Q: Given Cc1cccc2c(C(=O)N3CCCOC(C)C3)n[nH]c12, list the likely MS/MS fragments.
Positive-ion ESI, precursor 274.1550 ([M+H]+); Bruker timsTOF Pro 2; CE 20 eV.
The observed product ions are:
274.1554 100 C15H20N3O2+
159.0559 86 C9H7N2O+
116.1076 29 C6H14NO+
216.1133 23 C12H14N3O+
98.0970 16 C6H12N+
173.1082 6
217.0961 3 C12H13N2O2+
